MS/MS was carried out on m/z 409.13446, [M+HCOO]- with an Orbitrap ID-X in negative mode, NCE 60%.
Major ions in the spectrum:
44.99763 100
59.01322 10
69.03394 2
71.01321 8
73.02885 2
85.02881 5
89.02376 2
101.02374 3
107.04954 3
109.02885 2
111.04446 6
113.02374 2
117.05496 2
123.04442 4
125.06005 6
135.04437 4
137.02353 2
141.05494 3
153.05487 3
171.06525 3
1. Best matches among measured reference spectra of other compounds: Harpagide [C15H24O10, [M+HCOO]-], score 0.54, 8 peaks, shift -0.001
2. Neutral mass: 364.1369
3. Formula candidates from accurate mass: C9H25FN6O4S2 (0.0 ppm), C15H24O10 (-1.9 ppm), C19H22ClFN2O2 (+2.4 ppm), C10H21N8O5P (-2.7 ppm), C25H17FN2 (-3.6 ppm); 50 CHNOPSFCl formulas within 5 ppm
4. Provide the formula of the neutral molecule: C15H24O10
5. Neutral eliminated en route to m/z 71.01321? C13H22O10
6. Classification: Organooxygen compounds
7. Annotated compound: Dihydrocatalpol
8. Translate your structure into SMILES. OCC1OC(OC2OCCC3C(O)C4OC4(CO)C23)C(O)C(O)C1O
